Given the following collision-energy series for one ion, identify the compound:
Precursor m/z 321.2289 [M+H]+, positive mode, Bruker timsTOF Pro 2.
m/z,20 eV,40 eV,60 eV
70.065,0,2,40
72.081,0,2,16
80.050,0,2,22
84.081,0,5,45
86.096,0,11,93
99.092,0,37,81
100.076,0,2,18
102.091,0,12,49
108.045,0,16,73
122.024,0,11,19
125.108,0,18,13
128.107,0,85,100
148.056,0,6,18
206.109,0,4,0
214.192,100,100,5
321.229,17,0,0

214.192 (C11H24N3O+) rules the low-energy spectrum, and 128.107 (C7H14NO+) rules the high-energy one.
{"fragments": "214.192 C11H24N3O+, 128.107 C7H14NO+, 125.108 C7H13N2+, 108.045 C6H6NO+, 102.091 C5H12NO+, 100.076 C5H10NO+, 99.092 C5H11N2+, 86.096 C5H12N+", "formula": "C17H28N4O2", "smiles": "C1CN(C(=O)c2[nH]ccc2C)CCN1CC1CN(CC)CCO1", "name": "4-ethyl-2-{[4-(3-methyl-1H-pyrrole-2-carbonyl)piperazin-1-yl]methyl}morpholine"}
